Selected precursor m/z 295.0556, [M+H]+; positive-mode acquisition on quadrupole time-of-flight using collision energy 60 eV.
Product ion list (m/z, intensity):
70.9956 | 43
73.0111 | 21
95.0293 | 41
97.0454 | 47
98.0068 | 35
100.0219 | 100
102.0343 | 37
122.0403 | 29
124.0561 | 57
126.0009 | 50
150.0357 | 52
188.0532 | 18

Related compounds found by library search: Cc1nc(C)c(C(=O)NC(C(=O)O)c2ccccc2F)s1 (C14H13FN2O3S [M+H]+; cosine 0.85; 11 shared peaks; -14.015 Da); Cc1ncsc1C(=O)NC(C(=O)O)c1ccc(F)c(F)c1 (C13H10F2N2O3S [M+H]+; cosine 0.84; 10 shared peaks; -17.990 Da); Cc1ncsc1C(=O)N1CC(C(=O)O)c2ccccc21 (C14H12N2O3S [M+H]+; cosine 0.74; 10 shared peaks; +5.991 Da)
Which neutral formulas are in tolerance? C6H17ClFN4O2PS (+0.3 ppm), C13H11FN2O3S (+3.0 ppm), C14H4F2N6 (+6.0 ppm), C7H11ClF4N4O2 (-8.0 ppm); 66 CHNOPSFCl formulas within 10 ppm
Chemical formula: C13H11FN2O3S
Exercise: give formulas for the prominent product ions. 150.0357 C8H5FNO+; 126.0009 C5H4NOS+; 124.0561 C7H7FN+; 100.0219 C4H6NS+; 97.0454 C6H6F+
What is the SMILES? Cc1ncsc1C(=O)NC(C(=O)O)c1ccccc1F
